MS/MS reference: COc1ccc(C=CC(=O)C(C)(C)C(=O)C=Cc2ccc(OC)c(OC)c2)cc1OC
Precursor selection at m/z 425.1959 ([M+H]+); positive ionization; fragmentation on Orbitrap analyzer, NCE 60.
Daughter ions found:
BIG PEAKS (> 30 %): [163.0752 [C10H11O2+], 191.0700 [C11H11O3+]]
MID-SIZE PEAKS (5–30 %): [105.0697 [C8H9+], 132.0567 [C9H8O+], 133.0647 [C9H9O+], 148.0517 [C9H8O2+], 160.0517 [C10H8O2+], 175.0753 [C11H11O2+], 176.0468 [C10H8O3+]]
SMALL PEAKS (≤ 5 %): [79.0540 [C6H7+], 91.0541 [C7H7+], 103.0540 [C8H7+], 119.0489 [C8H7O+], 120.0568 [C8H8O+], 133.0283, 147.0439 [C9H7O2+]]
